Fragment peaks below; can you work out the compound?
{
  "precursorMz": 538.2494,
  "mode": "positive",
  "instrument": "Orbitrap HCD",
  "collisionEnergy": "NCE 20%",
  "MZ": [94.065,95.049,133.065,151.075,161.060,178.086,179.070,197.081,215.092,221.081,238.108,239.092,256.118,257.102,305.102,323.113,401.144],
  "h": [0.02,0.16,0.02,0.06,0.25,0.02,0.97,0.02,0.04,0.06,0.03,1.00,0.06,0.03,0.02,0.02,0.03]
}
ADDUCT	[M+NH4]+
FORMULA	C23H36O13
SMILES	CC(=O)OCC1(O)C(O)CC2C(COC3OC(CO)C(O)C(O)C3O)=COC(OC(=O)CC(C)C)C21
